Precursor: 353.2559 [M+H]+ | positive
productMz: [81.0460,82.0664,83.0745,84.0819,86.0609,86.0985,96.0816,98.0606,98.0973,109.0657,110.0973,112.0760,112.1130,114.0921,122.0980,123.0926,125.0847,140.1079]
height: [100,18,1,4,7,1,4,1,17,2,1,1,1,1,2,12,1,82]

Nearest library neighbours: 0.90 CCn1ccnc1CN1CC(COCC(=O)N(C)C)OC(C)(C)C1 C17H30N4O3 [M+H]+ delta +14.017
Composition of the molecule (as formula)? C18H32N4O3
Which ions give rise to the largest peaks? 140.1079 C8H14NO+; 82.0664 C5H8N+; 81.0460 C4H5N2+
Name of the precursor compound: 2-[(6,6-dimethyl-4-{[1-(propan-2-yl)-1H-imidazol-2-yl]methyl}morpholin-2-yl)methoxy]-N,N-dimethylacetamide
Please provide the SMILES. CC(C)n1ccnc1CN1CC(COCC(=O)N(C)C)OC(C)(C)C1
Instrument: Bruker timsTOF Pro 2
CE: 60 eV
